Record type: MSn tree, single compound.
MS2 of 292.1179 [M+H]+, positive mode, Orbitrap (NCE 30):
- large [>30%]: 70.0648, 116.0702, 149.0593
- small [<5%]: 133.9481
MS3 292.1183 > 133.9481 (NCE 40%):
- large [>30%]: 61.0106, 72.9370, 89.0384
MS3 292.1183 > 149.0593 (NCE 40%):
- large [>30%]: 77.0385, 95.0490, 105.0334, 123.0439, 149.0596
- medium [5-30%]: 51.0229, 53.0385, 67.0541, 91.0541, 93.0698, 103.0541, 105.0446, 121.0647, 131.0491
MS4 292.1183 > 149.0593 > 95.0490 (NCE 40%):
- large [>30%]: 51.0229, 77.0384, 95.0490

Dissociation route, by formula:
C15H18NO5+ -(C6H9NO3)-> C9H9O2+ -(C3H2O)-> C6H7O+
Formula: C15H17NO5
Smiles: N1(C(=O)Cc2ccc3c(c2)OCCO3)CCCC1C(=O)O
